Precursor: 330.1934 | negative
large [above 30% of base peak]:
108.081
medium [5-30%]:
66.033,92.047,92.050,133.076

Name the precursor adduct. [M-H]-. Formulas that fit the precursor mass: C17H25N5O2 (-0.4 ppm), C17H33NOS2 (+1.0 ppm), C16H30ClN3O2 (-6.0 ppm); 15 CHNOPSFCl formulas within 10 ppm. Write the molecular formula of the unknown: C17H25N5O2. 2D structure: O=C(NCC1CC(c2nncn2C)CC1O)c1cc[nH]c1C(C)C. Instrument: Bruker timsTOF Pro 2. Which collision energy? 60 eV. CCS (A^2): 190.9.
